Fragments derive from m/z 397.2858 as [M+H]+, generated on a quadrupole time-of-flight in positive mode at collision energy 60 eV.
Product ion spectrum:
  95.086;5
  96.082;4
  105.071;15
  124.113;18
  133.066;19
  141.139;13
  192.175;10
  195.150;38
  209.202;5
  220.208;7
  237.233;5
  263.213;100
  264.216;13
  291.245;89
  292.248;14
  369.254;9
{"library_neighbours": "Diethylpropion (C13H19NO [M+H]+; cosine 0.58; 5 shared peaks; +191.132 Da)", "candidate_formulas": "C19H42Cl2N4 (-0.3 ppm), C25H36N2O2 (+2.1 ppm), C17H35F3N6O (-9.9 ppm); 34 CHNOPSFCl formulas within 10 ppm", "formula": "C25H36N2O2", "groups": "amide; tertiary amine; benzene ring; piperidine; pyrrolidine", "smiles": "O=C(C1CCc2ccccc2O1)N1CCC2(CCN(CCCC3CCC3)CC2)C1"}
